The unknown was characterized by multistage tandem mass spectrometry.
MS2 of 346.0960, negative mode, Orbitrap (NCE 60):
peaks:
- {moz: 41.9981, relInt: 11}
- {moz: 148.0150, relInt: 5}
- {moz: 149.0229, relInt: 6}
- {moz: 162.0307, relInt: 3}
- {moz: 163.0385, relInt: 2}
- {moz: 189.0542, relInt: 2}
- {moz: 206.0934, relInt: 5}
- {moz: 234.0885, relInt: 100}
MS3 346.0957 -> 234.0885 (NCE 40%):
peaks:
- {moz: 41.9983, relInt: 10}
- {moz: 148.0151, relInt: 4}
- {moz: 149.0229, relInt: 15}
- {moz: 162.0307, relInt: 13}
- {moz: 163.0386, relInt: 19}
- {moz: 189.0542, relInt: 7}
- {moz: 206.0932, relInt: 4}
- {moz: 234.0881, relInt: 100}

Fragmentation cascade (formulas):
C17H17ClN3O3- -(C6H5Cl)-> C11H12N3O3-
Adduct: [M-H]-
Formula: C17H18ClN3O3
Smiles: O=C1NC2=C(C(=O)N(CC3CCCO3)C2)C(c2ccccc2Cl)N1
